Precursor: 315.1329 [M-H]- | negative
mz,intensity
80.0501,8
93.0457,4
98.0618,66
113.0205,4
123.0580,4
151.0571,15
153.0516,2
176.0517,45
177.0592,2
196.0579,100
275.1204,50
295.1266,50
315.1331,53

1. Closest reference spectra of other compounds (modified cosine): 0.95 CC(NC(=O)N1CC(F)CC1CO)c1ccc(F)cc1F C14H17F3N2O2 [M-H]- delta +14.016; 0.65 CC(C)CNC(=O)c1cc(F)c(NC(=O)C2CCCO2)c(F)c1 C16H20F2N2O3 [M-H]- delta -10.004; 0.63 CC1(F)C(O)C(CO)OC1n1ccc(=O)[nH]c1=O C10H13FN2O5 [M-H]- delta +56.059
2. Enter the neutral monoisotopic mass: 316.1399
3. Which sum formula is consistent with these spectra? C15H19F3N2O2
4. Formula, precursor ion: C15H18F3N2O2-
5. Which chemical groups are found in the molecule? alcohol, urea, benzene ring, pyrrolidine, aryl fluoride
6. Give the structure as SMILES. CCC(NC(=O)N1CC(F)CC1CO)c1ccc(F)cc1F
7. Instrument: Bruker timsTOF Pro 2
8. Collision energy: 20 eV
9. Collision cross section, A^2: 170.7
